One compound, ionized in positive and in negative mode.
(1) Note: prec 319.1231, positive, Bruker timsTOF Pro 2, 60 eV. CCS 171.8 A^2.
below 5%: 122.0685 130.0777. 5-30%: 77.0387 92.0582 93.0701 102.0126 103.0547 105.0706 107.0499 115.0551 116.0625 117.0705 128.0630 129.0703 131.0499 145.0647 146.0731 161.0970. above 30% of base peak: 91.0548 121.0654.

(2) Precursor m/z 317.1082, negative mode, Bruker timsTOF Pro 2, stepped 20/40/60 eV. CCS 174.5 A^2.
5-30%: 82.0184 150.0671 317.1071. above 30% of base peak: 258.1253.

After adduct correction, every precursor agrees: 318.1158 from 319.1231 as [M+H]+, 318.1155 from 317.1082 as [M-H]-.
Q: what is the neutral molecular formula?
C15H18N4O2S
Note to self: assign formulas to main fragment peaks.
from the [M+H]+ precursor, 161.0970 C11H13O+, 131.0499 C9H7O+, 121.0654 C8H9O+, 107.0499 C7H7O+, 91.0548 C7H7+
Please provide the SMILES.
COc1ccccc1C1CCCN1CC(=O)Nc1nncs1
